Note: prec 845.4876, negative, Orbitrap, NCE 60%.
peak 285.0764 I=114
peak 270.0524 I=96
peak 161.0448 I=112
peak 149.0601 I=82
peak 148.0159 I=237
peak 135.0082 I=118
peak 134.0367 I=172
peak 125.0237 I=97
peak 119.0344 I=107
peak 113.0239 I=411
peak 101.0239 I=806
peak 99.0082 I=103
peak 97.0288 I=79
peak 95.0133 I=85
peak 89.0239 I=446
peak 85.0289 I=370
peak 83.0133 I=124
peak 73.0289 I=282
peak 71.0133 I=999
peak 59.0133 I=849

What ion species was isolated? [M+HCOO]-. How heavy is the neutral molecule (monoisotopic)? 800.4922. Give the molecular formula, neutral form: C42H72O14. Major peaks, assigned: 113.0239 C5H5O3-; 101.0239 C4H5O3-; 89.0239 C3H5O3-; 85.0289 C4H5O2-; 83.0133 C4H3O2-; 73.0289 C3H5O2-; 71.0133 C3H3O2-; 59.0133 C2H3O2-. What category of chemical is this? Steroids and steroid derivatives. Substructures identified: alcohol; glycoside; steroid-type tetracycle. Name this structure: Mogroside IIA1. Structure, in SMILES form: CC(CCC(OC1OC(COC2OC(CO)C(O)C(O)C2O)C(O)C(O)C1O)C(C)(C)O)C1CCC2(C)C3CC=C4C(CCC(O)C4(C)C)C3(C)C(O)CC12C.
